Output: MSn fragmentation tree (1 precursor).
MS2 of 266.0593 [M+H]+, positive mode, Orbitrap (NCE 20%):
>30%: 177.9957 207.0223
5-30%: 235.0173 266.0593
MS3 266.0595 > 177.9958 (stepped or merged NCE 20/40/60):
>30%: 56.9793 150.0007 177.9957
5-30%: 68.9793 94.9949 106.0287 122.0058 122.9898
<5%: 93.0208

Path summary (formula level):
C11H12N3O3S+ -(C3H8N2O)-> C8H4NO2S+
Question: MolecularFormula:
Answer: C11H11N3O3S
Question: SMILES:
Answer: c1nc(-c2ccco2)sc1C(=O)NCC(=O)NC
